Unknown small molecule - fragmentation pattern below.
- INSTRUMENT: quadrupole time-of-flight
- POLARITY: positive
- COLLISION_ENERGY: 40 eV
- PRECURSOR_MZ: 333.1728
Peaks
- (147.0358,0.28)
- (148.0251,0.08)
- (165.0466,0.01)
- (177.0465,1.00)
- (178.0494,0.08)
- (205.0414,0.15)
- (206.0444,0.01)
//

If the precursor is [M+H]+, then M = 333.1728 - 1.0073 = 332.1655 Da.
40 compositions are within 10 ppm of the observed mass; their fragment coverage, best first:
C17H21FN4O2 +2.0 ppm, 99%
C18H25N2O2P +0.5 ppm, 95%
C10H21FN10S 0.0 ppm, 77%
C8H23F2N8O2P +1.7 ppm, 77%
Record: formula C17H21FN4O2; mass accuracy +2.0 ppm; RDBE 9; chosen by fragment support.
Sub-formulas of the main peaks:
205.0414 C10H6FN2O2+, loss of C7H16N2
177.0465 C9H6FN2O+, loss of C8H16N2O
147.0358 C8H4FN2+, loss of C9H18N2O2
Explained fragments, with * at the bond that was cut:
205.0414 *C(=O)Cn1cnc2ccc(F)cc2c1=O
177.0465 *Cn1cnc2ccc(F)cc2c1=O
Assigned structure CN(C)C(CNC(=O)Cn1cnc2ccc(F)cc2c1=O)C1CC1; molecular formula C17H21FN4O2.
